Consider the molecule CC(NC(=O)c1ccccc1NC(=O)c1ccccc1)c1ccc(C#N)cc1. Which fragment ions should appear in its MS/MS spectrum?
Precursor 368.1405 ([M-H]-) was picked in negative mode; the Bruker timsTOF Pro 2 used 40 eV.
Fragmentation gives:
mz,intensity,formula
196.077,100,C13H10NO-
102.035,70,C7H4N-
194.061,41,C13H8NO-
221.073,39,C14H9N2O-
234.081,27,C15H10N2O-
121.030,24,
249.104,24,C16H13N2O-
77.040,21,C6H5-
Ion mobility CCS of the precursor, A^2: 189.9
